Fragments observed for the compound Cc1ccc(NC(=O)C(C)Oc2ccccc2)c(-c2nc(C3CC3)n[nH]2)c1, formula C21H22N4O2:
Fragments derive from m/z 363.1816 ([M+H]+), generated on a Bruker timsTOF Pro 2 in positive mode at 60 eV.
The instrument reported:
strong (>30%): 77.038
medium (5-30%): 93.070 121.065 91.054 83.060 131.067 213.114 133.072 103.054 132.071 215.129 214.121 144.081 159.087 169.077 200.106
CCS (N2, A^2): 189.8
